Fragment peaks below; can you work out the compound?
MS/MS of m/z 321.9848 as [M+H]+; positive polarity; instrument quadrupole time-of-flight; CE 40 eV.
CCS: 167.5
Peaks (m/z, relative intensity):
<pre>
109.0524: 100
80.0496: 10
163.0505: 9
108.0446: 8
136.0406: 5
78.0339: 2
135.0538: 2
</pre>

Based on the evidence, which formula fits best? C12H8BrN3O3. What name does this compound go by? 4-[3-(5-bromofuran-2-yl)-1,2,4-oxadiazol-5-yl]-1-methyl-1,2-dihydropyridin-2-one. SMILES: Cn1ccc(-c2nc(-c3ccc(Br)o3)no2)cc1=O.
